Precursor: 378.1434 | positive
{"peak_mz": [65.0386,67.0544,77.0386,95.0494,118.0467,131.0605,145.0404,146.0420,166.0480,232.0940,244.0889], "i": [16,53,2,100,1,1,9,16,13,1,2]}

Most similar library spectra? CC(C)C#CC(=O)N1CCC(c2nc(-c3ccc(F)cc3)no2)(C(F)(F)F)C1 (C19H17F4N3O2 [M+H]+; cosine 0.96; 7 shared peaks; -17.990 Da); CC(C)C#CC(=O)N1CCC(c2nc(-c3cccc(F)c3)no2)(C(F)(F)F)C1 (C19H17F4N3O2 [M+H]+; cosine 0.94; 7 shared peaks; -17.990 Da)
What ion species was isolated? [M+H]+
Uncharged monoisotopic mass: 377.1351
Formula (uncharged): C19H18F3N3O2
Major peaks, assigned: 95.0494 C6H7O+, 67.0544 C5H7+, 65.0386 C5H5+
Unsaturation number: 11
Structure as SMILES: CC(C)C#CC(=O)N1CCC(c2nc(-c3ccccc3)no2)(C(F)(F)F)C1
Instrument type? Bruker timsTOF Pro 2
CE: 40 eV
CCS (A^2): 191.0
